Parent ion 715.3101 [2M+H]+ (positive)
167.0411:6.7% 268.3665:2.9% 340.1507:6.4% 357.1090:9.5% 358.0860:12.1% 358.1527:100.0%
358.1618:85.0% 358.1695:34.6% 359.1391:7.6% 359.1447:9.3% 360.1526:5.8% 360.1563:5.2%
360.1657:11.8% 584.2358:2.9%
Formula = C19H23N3O2S
Instrument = Bruker timsTOF Pro 2
Collision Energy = 40 eV
Ccs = 264.8
